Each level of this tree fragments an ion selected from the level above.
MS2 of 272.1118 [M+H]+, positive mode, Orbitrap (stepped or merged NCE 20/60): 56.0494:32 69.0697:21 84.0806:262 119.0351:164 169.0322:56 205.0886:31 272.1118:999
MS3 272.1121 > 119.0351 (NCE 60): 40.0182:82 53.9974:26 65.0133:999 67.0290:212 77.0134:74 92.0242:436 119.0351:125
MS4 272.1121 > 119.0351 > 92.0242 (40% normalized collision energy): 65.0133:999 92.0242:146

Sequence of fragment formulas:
C11H13F3N5+ -(C6H10F3N)-> C5H3N4+ -(CHN)-> C4H2N3+
FORMULA	C11H12F3N5
SMILES	FC(F)(F)c1nc(N2CCCCC2)c2[nH]cnc2n1
